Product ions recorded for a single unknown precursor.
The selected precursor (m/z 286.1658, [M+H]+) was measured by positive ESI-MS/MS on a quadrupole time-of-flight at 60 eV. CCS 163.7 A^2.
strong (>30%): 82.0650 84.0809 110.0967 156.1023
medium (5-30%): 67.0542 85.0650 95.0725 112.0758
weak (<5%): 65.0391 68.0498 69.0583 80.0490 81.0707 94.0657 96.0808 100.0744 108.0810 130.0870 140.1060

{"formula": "C14H23NO5", "name": "3-methyl-1-{2-[(oxolan-2-yl)methoxy]propanoyl}pyrrolidine-3-carboxylic acid", "smiles": "CC(OCC1CCCO1)C(=O)N1CCC(C)(C(=O)O)C1"}
